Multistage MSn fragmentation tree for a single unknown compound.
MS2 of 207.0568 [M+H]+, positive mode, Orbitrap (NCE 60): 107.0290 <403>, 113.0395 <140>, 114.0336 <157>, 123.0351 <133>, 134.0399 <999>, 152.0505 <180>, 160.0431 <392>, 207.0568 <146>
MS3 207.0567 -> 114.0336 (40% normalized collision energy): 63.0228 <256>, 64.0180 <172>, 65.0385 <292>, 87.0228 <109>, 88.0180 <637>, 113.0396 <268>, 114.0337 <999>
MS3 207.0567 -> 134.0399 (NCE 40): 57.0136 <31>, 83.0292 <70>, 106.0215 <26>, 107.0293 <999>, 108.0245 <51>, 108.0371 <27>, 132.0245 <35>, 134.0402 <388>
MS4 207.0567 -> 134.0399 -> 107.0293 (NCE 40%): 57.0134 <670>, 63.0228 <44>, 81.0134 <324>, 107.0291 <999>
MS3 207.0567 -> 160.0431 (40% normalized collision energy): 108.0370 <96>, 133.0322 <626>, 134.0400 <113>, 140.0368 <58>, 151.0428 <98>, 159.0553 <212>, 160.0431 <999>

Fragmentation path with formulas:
C10H8FN2O2+ -(CH3O2)-> C9H5FN2+
Q: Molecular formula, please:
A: C10H7FN2O2
Q: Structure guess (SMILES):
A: O=C(O)c1ccn(-c2ccc(F)cc2)n1
